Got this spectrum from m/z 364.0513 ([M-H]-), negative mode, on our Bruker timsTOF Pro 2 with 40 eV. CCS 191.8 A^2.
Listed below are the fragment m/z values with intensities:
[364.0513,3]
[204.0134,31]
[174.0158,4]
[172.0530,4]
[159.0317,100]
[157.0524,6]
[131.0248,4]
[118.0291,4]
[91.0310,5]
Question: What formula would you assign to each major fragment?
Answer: 204.0134 C10H6NO2S-; 159.0317 C7H3N4O-
Question: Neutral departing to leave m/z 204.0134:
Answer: C7H4N4O
Question: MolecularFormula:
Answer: C17H11N5O3S
Question: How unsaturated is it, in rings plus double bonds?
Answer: 15
Question: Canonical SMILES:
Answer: O=C(Nc1ccc2nncn2c1)c1csc(-c2ccc3c(c2)OCO3)n1
